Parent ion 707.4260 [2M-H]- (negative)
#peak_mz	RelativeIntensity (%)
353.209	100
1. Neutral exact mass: 354.2168
2. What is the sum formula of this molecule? C19H26N6O
3. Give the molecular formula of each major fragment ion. 353.209 C19H25N6O-
4. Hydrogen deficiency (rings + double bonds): 10
5. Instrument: Bruker timsTOF Pro 2
6. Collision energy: 40 eV
7. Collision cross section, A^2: 266.2
